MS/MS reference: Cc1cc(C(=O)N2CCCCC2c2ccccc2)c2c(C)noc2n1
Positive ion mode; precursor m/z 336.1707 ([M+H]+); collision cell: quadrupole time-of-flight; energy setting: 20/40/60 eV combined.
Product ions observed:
115.0539 2
129.0706 3
131.0848 3
135.0557 59
141.0707 7
156.0816 3
158.0975 53
159.0826 4
179.0818 100
318.1646 3
336.1715 75
